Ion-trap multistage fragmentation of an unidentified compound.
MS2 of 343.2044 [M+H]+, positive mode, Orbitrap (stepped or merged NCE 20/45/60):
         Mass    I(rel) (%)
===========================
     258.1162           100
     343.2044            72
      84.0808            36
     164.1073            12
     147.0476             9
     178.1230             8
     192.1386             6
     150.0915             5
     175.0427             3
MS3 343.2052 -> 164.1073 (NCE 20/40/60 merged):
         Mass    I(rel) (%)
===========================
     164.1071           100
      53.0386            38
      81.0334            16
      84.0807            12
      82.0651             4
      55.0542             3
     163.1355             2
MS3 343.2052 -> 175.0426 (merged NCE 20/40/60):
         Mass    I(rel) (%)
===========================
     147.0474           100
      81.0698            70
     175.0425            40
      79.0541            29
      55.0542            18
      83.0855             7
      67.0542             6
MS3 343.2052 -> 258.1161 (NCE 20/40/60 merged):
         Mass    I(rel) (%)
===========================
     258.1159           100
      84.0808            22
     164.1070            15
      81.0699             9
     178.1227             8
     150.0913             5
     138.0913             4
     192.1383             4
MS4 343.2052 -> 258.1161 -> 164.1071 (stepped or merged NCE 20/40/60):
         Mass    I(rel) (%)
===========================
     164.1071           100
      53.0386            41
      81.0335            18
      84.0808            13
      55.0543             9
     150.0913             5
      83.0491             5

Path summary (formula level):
C17H31N2O3S+ -(C7H17NO2S)-> C10H14NO+
C17H31N2O3S+ -(C10H20N2)-> C7H11O3S+
C17H31N2O3S+ -(C5H11N)-> C12H20NO3S+ -(C2H6O2S)-> C10H14NO+
Q: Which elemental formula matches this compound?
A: C17H30N2O3S
Q: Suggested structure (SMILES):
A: O=C(CC1CCCS(=O)(=O)C1)N1CCCC1CN1CCCCC1
